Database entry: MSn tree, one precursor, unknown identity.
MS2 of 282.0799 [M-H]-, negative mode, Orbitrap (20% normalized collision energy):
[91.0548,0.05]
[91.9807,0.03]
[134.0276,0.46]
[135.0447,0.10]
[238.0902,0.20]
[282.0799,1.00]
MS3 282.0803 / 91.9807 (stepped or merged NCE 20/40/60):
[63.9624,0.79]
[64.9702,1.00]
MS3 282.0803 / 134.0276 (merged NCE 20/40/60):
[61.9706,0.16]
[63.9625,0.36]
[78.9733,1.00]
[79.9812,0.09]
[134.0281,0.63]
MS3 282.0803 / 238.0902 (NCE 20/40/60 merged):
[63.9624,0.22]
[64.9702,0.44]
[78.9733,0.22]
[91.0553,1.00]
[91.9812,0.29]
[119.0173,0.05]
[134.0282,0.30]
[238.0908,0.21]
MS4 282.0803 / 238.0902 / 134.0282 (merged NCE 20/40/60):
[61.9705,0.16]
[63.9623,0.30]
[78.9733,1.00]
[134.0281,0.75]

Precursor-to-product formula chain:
C13H16NO4S-, minus C12H14O2 gives CH2NO2S-
C13H16NO4S-, minus C9H8O2 gives C4H8NO2S-
C13H16NO4S-, minus CO2 gives C12H16NO2S-, minus C8H8 gives C4H8NO2S-
Suggest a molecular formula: C13H17NO4S
Structural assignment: O=C(O)c1cccc(CCNS(=O)(=O)CC2CC2)c1
